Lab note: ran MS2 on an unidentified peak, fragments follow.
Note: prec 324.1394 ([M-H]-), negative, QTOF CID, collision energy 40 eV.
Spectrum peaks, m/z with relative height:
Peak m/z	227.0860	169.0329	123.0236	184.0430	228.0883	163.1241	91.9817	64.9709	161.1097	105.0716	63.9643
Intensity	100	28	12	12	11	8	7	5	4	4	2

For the [M-H]- case the neutral comes to 324.1394 + 1.0073 = 325.1467 Da.
Only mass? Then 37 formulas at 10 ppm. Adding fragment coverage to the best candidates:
C13H17F2N7O +1.3 ppm, 93%
C12H24FN3O4S -1.5 ppm, 100%
C15H23N3O3S +2.0 ppm, 100%
C13H28NO4PS -3.0 ppm, 88%
C9H24N7O2PS +5.2 ppm, 100%
Equal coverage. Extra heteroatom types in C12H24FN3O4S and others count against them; C15H23N3O3S stands (+2.0 ppm, RDBE 6).
Subformula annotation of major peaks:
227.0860 C10H15N2O2S-, loss of C5H7NO
184.0430 C8H10NO2S-, loss of C7H12N2O
169.0329 C8H9O2S-, loss of C7H13N3O
123.0236 C2H7N2O2S-, loss of C13H15NO
91.9817 CH2NO2S-, loss of C14H20N2O
Explained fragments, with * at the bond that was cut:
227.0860 *NCCNS(=O)(=O)c1cc(C)ccc1C
184.0430 *NS(=O)(=O)c1cc(C)ccc1C
169.0329 *S(=O)(=O)c1cc(C)ccc1C
123.0236 *NCCNS(*)(=O)=O
Identification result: 3-(cyclopropylmethyl)-1-[2-(2,5-dimethylbenzenesulfonamido)ethyl]urea (C15H23N3O3S) with SMILES Cc1ccc(C)c(S(=O)(=O)NCCNC(=O)NCC2CC2)c1.
